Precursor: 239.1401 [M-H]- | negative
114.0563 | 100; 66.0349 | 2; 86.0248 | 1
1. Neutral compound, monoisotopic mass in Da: 240.1474
2. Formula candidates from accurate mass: C12H20N2O3 (-0.1 ppm), C10H22F2N2S (+0.8 ppm), C7H21ClN6O (+3.5 ppm), C6H21N6O2P (+4.2 ppm), C9H21FN2O4 (-4.8 ppm)
3. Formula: C12H20N2O3
4. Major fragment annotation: 114.0563 C5H8NO2-
5. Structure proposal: O=C(O)C1CCCN1C(=O)NC1CCCCC1
6. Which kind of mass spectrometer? Orbitrap ID-X
7. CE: 60% (normalized)
